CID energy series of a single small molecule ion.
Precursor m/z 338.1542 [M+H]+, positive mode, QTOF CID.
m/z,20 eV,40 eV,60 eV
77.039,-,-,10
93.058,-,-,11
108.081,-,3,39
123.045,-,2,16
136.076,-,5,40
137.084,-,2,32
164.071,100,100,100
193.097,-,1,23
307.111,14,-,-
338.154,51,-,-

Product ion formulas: 307.111 C15H19N2O3S+, 193.097 C10H13N2O2+, 164.071 C9H10NO2+, 137.084 C8H11NO+, 136.076 C8H10NO+, 108.081 C7H10N+, 93.058 C6H7N+. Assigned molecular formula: C16H23N3O3S. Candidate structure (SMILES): CCc1cc(C(=O)N(CC(=O)NC)CC2CSC2)cn(C)c1=O.
